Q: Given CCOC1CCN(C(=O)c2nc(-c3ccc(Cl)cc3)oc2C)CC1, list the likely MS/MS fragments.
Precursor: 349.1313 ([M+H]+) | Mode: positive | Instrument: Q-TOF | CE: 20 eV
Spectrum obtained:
strong (>30%): 220.016 249.043 303.090 349.133
weak (<5%): 238.028
